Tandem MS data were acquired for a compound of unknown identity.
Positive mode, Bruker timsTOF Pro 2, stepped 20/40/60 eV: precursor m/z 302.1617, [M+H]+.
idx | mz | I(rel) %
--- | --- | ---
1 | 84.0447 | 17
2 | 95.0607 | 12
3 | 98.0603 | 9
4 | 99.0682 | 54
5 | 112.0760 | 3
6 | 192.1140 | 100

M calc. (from [M+H]+): 302.1617 - 1.0073 = 301.1544 Da
formula_candidates=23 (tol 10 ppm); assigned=C15H19N5O2; error=+1.8 ppm; rdbe=9
Major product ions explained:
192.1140 C10H14N3O+, loss of C5H6N2O
98.0603 C5H8NO+, loss of C10H12N4O
95.0607 C5H7N2+, loss of C10H13N3O2
84.0447 C4H6NO+, loss of C11H14N4O
Fragment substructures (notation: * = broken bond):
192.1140 *C1C(C)OCCN1Cc1ncccn1
98.0603 *C1C(C)OCCN1*
95.0607 *Cc1ncccn1
On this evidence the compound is (2R,3S)-3-(3-cyclopropyl-1,2,4-oxadiazol-5-yl)-2-methyl-4-[(pyrimidin-2-yl)methyl]morpholine (C15H19N5O2), SMILES CC1OCCN(Cc2ncccn2)C1c1nc(C2CC2)no1.
